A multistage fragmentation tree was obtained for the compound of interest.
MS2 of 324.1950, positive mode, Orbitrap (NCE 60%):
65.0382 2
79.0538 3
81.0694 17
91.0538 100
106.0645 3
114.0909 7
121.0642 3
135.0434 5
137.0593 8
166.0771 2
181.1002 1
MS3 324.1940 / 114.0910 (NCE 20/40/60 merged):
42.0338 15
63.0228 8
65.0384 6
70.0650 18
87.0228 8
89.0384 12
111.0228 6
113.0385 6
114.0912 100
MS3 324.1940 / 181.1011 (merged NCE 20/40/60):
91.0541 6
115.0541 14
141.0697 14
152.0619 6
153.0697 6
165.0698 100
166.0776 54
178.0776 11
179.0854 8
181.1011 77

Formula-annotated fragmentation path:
C21H26NO2+, minus C15H14O gives C6H12NO+
C21H26NO2+, minus C7H13NO2 gives C14H13+
Q: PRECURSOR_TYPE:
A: [M+H]+
Q: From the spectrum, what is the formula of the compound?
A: C21H25NO2
Q: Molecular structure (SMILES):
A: O=C(O)C1CCC(N(Cc2ccccc2)Cc2ccccc2)CC1
